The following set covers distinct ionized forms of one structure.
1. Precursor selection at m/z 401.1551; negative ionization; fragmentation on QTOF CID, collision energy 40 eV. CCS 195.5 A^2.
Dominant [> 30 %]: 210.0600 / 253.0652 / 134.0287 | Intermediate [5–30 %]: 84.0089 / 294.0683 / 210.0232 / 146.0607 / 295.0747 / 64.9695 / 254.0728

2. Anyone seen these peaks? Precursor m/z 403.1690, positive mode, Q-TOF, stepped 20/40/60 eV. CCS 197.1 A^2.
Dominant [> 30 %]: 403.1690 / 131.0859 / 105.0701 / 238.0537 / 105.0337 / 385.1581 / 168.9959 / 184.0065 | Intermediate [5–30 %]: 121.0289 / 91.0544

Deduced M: 402.1624 from 401.1551 as [M-H]-; 402.1617 from 403.1690 as [M+H]+.
{"formula": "C21H26N2O4S", "fragments": "from the [M-H]- precursor, 253.0652 C11H13N2O3S-; 210.0600 C10H12NO2S-; 210.0232 C9H8NO3S-; 134.0287 C4H8NO2S-; 84.0089 C3H2NO2-", "smiles": "Cc1ccccc1CC(CO)NC(=O)c1cccc(S(=O)(=O)NCC2CC2)c1"}
